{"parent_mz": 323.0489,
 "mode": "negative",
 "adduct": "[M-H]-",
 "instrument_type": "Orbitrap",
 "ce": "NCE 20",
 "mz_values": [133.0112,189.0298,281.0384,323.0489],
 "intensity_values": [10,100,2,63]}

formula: C17H12N2O3S
smiles: O=C1COc2ccc(NC(=O)c3cc4ccccc4s3)cc2N1
